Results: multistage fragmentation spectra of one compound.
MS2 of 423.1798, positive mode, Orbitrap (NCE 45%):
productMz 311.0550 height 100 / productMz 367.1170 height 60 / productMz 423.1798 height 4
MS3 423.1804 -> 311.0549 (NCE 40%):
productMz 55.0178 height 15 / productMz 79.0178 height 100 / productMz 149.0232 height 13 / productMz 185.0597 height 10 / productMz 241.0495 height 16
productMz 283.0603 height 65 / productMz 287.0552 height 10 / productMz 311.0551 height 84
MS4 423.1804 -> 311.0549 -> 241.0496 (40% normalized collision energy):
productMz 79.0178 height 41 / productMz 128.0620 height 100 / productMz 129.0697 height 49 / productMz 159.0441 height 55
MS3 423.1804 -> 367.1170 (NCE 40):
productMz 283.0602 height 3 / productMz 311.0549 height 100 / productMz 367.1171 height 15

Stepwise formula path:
C25H27O6+ -(C8H16)-> C17H11O6+ -(C3H2O2)-> C14H9O4+
C25H27O6+ -(C4H8)-> C21H19O6+
Adduct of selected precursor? [M+H]+
What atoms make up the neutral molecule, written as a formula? C25H26O6
What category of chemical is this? Phenylpropanoids and polyketides > Flavonoids
Structure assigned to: Epimedokoreanin B
Predicted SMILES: CC(C)=CCc1cc(-c2cc(=O)c3c(O)cc(O)c(CC=C(C)C)c3o2)cc(O)c1O
